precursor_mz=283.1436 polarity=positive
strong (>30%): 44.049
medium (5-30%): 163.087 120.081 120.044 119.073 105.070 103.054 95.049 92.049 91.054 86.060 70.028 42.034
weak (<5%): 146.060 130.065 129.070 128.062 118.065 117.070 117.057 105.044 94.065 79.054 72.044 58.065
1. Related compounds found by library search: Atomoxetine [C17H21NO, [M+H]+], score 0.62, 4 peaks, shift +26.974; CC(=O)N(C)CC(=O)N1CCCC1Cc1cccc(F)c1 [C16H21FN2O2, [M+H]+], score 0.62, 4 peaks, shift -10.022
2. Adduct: [M+H]+
3. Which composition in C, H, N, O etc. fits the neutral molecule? C17H18N2O2
4. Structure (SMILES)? N1(C(=O)Nc2ccccc2)CCOCC1c1ccccc1
5. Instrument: Orbitrap ID-X
6. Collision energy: 60% (normalized)
